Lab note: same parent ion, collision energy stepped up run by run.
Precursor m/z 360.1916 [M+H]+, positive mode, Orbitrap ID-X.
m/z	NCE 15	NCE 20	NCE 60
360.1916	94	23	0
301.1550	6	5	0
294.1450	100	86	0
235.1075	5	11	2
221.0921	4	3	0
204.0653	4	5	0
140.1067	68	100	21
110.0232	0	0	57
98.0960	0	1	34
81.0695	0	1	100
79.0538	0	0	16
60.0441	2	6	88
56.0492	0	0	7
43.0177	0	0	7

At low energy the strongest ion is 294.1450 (C14H20N3O4+), but at high energy 81.0695 (C6H9+) outgrows it.
fragments	294.1450 C14H20N3O4+; 235.1075 C12H15N2O3+; 140.1067 C8H14NO+; 110.0232 C5H4NO2+; 98.0960 C6H12N+; 81.0695 C6H9+; 79.0538 C6H7+; 60.0441 C2H6NO+
formula	C19H25N3O4
smiles	CC(=O)NC1CCC(NC(=O)CN2C(=O)C3C4C=CC(C4)C3C2=O)CC1
